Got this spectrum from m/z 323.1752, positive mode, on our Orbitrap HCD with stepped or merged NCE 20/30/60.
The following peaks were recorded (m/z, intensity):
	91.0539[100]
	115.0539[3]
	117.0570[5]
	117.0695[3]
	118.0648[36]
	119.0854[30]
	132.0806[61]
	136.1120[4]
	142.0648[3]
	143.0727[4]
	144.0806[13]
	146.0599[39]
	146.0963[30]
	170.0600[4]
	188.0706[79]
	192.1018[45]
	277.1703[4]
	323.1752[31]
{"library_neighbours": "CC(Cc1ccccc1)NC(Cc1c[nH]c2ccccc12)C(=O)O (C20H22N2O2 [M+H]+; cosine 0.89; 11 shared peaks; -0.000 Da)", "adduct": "[M+H]+", "formula": "C20H22N2O2", "fragments": "192.1018 C11H14NO2+, 188.0706 C11H10NO2+, 146.0963 C10H12N+, 146.0599 C9H8NO+, 132.0806 C9H10N+, 119.0854 C9H11+, 118.0648 C8H8N+, 91.0539 C7H7+", "smiles": "CC(CNC(Cc1c[nH]c2ccccc12)C(=O)O)c1ccccc1", "name": "N-(2-phenylpropyl)tryptophan"}
